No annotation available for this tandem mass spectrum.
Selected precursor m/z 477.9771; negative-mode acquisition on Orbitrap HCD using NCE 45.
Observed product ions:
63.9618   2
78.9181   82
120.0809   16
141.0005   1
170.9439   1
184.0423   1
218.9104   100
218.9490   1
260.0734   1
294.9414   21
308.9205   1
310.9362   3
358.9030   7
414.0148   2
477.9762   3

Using [M-H]-, the arithmetic 477.9771 + 1.0073 gives 478.9844 Da for M.
Elemental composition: C20H18BrNO4S2, -3.5 ppm, RDBE 12.
The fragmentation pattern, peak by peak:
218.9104 C6H4BrO2S-, loss of C14H13NO2S
120.0809 C8H10N-, loss of C12H7BrO4S2
78.9181 Br-, loss of C20H17NO4S2; bromide
Candidate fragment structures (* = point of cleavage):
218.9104 *S(=O)(=O)c1ccc(Br)cc1
120.0809 *Nc1ccc(C)cc1C
The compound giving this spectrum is 3-[(4-bromophenyl)sulfonyl]-N-(2,4-dimethylphenyl)benzenesulfonamide, C20H18BrNO4S2, SMILES Cc1ccc(NS(=O)(=O)c2cccc(S(=O)(=O)c3ccc(Br)cc3)c2)c(C)c1.
